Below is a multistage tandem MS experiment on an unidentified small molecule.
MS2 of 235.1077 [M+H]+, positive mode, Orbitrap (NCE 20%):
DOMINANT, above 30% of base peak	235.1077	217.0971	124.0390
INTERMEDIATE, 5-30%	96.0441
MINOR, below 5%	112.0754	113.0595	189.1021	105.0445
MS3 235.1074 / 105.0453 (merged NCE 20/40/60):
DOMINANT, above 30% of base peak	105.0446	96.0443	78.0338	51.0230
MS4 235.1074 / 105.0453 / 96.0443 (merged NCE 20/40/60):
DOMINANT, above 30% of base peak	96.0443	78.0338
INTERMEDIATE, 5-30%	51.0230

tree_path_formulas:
C12H15N2O3+, minus C6H10O3 gives C6H5N2+
FORMULA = C12H14N2O3
SMILES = O=C(O)C1CCCN(C(=O)c2ccccn2)C1
